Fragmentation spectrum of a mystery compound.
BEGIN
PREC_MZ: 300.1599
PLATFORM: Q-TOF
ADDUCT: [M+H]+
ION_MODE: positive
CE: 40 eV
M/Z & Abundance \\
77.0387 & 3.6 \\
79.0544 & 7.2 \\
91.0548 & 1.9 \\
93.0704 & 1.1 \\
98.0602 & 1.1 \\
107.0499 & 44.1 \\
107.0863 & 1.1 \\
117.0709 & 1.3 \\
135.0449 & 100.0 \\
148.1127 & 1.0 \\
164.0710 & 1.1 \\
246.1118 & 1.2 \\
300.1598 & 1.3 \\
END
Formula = C18H21NO3
Smiles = CN(Cc1ccc(C(=O)O)cc1)C(=O)C1C2C3CCC(C3)C12
